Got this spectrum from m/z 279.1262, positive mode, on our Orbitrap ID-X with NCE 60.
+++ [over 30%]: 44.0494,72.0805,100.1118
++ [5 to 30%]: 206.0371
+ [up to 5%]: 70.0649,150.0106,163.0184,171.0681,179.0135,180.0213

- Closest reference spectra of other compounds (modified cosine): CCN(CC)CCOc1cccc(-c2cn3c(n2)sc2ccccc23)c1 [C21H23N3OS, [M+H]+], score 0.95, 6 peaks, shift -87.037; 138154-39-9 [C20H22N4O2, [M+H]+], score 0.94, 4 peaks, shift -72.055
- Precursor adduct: [M+H]+
- Determine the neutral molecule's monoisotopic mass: 278.1186
- Molecular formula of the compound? C15H19ClN2O
- Annotate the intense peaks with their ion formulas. 206.0371 C11H9ClNO+, 180.0213 C9H7ClNO+, 100.1118 C6H14N+, 72.0805 C4H10N+, 44.0494 C2H6N+
- Determine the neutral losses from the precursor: C4H11N (diethylamine) to 206.0371
- Which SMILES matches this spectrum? CCN(CC)CCOc1ccc(Cl)c2cccnc12
